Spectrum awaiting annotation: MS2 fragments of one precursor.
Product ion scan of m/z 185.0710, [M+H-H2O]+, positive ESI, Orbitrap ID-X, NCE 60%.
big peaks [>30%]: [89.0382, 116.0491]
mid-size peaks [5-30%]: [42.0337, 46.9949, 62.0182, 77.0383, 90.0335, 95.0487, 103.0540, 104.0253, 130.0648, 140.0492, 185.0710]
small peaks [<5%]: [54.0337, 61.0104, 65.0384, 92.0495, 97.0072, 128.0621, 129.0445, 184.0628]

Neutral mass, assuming [M+H-H2O]+: 185.0710 + 17.0033 = 202.0743 Da.
Considering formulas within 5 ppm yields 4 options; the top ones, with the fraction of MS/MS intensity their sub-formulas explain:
C11H10N2O2 +0.3 ppm, 95%
With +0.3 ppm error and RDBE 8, C11H10N2O2 fits the fragments better than the alternatives.
Working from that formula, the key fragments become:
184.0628 C11H8N2O+, loss of H
140.0492 C10H6N+, loss of CH3NO
104.0253 C7H4O+, loss of C4H5N2
95.0487 C6H7O+, loss of C5H2N2
89.0382 C7H5+, loss of C4H4N2O
77.0383 C6H5+, loss of C5H4N2O; phenyl
Interpreted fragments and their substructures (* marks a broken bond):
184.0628 *C(=O)c1ccccc1-n1ccc(C)n1
104.0253 *C(=O)c1ccccc1*
77.0383 *c1ccccc1*
Answer: 2-(3-methyl-1H-pyrazol-1-yl)benzoic acid; C11H10N2O2; Cc1ccn(-c2ccccc2C(=O)O)n1
